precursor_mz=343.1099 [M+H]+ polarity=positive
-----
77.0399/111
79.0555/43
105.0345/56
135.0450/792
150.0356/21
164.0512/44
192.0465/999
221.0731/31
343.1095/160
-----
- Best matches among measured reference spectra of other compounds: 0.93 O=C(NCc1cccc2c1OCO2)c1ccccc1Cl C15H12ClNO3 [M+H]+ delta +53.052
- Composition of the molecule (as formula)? C18H15FN2O4
- The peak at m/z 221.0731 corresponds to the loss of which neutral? C7H6O2
- Inferred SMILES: O=C1CCc2cc(C(=O)NCc3cccc4c3OCO4)c(F)cc2N1
- Instrument: Bruker timsTOF Pro 2
- Energy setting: 20/40/60 eV combined
- CCS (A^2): 180.4
